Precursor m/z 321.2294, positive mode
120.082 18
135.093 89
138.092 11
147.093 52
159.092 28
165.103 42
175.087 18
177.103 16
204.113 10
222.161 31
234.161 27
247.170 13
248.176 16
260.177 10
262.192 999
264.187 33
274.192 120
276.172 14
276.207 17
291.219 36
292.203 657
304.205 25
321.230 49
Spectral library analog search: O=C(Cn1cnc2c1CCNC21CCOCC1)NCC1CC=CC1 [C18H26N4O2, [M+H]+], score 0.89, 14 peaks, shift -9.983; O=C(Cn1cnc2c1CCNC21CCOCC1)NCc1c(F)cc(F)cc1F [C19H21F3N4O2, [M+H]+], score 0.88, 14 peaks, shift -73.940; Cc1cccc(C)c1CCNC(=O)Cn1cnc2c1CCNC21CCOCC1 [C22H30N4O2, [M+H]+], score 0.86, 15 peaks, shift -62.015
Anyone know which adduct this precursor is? [M+H]+
So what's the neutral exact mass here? 320.2212
Candidate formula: C17H28N4O2
Note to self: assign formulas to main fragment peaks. 292.203 C16H26N3O2+, 291.219 C16H27N4O+, 274.192 C16H24N3O+, 262.192 C15H24N3O+, 222.161 C12H20N3O+, 165.103 C9H13N2O+, 147.093 C9H11N2+, 135.093 C8H11N2+
Which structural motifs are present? amide, tertiary amine, imidazole
Structure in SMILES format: CC(C)(C)CNC(=O)CN1CCc2nc[nH]c2C12CCOCC2
So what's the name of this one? N-(2,2-dimethylpropyl)-2-{3,5,6,7-tetrahydrospiro[imidazo[4,5-c]pyridine-4,4'-oxan]-5-yl}acetamide
Instrument: Bruker timsTOF Pro 2
Energy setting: 40 eV
CCS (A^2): 186.0
